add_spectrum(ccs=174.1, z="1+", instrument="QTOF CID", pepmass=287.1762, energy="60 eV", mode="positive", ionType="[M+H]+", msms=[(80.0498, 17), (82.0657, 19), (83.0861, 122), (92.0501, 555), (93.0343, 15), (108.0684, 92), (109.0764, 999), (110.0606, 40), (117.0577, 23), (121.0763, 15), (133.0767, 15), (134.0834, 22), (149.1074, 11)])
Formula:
C17H22N2O2
Major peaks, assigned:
109.0764 C6H9N2+, 92.0501 C6H6N+, 83.0861 C6H11+
Which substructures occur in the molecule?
amide; benzene ring
What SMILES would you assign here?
O=C(Nc1cccc(NC(=O)C2CC2)c1)C1CCCCC1
